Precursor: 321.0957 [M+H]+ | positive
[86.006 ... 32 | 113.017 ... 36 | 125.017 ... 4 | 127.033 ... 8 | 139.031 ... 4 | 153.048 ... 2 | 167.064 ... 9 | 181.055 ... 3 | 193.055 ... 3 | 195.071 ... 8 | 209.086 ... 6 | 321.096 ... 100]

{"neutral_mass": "320.0878", "candidate_formulas": "C13H16N6S2 (+2.0 ppm), C18H10F2N4 (+3.3 ppm), C9H21O10P (+3.7 ppm), C12H12F4N4O2 (-3.8 ppm), C16H20Cl2F2 (-8.1 ppm); 76 CHNOPSFCl formulas within 10 ppm", "formula": "C13H16N6S2", "smiles": "Cc1cn2nc(N3CCN(c4nccs4)C(C)C3)sc2n1", "name": "2-methyl-4-{6-methylimidazo[2,1-b][1,3,4]thiadiazol-2-yl}-1-(1,3-thiazol-2-yl)piperazine", "instrument": "Bruker timsTOF Pro 2", "collision_energy": "stepped 20/40/60 eV", "ccs": "173.3"}
